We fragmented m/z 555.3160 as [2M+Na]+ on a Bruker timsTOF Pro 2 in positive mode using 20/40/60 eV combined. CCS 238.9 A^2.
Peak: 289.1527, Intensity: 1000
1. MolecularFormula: C14H22N2O3
2. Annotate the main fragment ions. 289.1527 C14H22N2NaO3+
